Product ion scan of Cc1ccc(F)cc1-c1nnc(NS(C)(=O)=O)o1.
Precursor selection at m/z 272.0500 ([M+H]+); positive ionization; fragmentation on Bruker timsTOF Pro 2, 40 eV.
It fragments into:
High | 134.0401 135.0488 149.0515 194.0732 124.0565
Mid | 137.0392 150.0590 109.0456 151.0671 107.0300 122.0404 177.0452 123.0488 108.0375 77.0382 177.0501
Low | 152.0518 176.0388 131.0619 164.0497
